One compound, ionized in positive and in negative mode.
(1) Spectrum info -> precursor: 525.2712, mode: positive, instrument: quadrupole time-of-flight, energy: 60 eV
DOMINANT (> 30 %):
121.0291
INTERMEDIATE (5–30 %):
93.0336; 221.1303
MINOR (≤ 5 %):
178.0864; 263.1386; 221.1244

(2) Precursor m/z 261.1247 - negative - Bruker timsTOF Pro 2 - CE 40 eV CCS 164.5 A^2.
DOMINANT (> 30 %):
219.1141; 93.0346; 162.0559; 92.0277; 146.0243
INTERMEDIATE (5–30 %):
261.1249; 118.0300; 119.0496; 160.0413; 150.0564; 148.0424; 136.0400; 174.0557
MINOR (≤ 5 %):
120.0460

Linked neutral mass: 262.1320 from 525.2712 as [2M+H]+; 262.1320 from 261.1247 as [M-H]-
Formula	C14H18N2O3
Fragments	from the [M-H]- precursor, 219.1141 C12H15N2O2-, 162.0559 C9H8NO2-, 146.0243 C8H4NO2-, 93.0346 C6H5O-, 92.0277 C6H4O-
Smiles	C1CCN(C(=O)c2cccc(O)c2)CCN1C(C)=O
